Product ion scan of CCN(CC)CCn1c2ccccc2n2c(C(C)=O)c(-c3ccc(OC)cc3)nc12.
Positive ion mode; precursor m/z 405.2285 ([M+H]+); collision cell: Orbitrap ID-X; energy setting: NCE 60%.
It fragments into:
44.049 15 C2H6N+
72.080 29 C4H10N+
100.112 100 C6H14N+
